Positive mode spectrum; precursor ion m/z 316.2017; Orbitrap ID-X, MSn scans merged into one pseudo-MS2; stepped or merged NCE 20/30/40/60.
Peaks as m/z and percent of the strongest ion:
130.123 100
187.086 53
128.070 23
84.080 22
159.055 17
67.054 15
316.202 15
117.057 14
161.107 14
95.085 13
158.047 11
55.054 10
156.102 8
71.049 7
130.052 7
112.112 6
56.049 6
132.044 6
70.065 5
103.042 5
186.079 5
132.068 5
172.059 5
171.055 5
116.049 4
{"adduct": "[M+H]+", "neutral_mass": "315.1947", "precursor_ion": "C18H26N3O2+", "fragments": "187.086 C11H11N2O+; 130.123 C7H16NO+; 128.070 C6H10NO2+", "diagnostic_ions": "84.080 = tetrahydropyridinium (piperidine type)", "formula": "C18H25N3O2", "rdbe": "8", "groups": "alcohol, urea, benzene ring, indole, piperidine", "smiles": "CCn1cc(NC(=O)N2CCCCC2CCO)c2ccccc21"}
